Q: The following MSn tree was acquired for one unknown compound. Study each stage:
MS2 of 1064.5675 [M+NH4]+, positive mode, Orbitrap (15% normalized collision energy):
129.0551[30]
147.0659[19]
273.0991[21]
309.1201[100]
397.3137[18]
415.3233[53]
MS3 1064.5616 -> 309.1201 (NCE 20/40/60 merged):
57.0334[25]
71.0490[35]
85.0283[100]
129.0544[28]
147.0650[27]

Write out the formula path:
C51H86NO22+ -(C39H65NO13)-> C12H21O9+
{"formula": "C51H82O22", "class": "Steroids and steroid derivatives", "np_class": "Terpenoids > Steroids", "smiles": "CC1CCC2(OC1)OC1CC3C4CC=C5CC(OC6OC(CO)C(OC7OC(CO)C(O)C(OC8OC(CO)C(O)C(O)C8O)C7O)C(O)C6OC6OC(C)C(O)C(O)C6O)CCC5(C)C4CCC3(C)C1C2C", "name": "Zingiberen newsaponin"}
